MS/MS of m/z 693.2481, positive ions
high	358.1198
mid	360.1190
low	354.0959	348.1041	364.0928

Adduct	[2M+Na]+
Formula	C16H21N3O3S
Instrument	Bruker timsTOF Pro 2
Collision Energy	20/40/60 eV combined
Ccs	250.4
